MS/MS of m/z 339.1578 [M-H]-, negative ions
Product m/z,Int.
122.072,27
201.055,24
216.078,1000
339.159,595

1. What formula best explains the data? C17H20N6O2
2. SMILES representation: c1cc(OC)ccc1-c1cc(C(=O)NC(CC)c2nc(C)n[nH]2)[nH]n1
3. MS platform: Bruker timsTOF Pro 2
4. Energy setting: 20 eV
5. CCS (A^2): 192.9
